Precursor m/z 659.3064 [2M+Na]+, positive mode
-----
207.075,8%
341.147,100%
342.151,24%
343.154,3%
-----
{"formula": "C17H22N2O4", "precursor_ion": "C34H44N4NaO8+", "rdbe": "8", "smiles": "COc1ccccc1C(C)N(C)C(=O)CCN1C(=O)CCC1=O", "instrument": "Bruker timsTOF Pro 2", "collision_energy": "60 eV", "ccs": "251.3"}
